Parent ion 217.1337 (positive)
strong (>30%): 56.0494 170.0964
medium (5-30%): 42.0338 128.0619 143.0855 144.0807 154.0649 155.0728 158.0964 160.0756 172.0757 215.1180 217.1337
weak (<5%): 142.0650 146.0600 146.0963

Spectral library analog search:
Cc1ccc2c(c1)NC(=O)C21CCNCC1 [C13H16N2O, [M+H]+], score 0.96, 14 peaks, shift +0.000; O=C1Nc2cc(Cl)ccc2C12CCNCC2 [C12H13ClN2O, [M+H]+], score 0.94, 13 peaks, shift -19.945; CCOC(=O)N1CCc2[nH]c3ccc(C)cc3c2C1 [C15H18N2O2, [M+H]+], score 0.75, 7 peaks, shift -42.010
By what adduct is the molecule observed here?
[M+H]+
Write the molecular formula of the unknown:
C13H16N2O
Formula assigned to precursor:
C13H17N2O+
MS2 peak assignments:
170.0964 C12H12N+; 160.0756 C10H10NO+; 56.0494 C3H6N+
List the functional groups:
lactam, secondary amine, benzene ring, piperidine
Please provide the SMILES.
N1CCC2(CC1)C(=O)Nc1ccc(C)cc12
Instrument:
Orbitrap ID-X
Which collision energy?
60% (normalized)
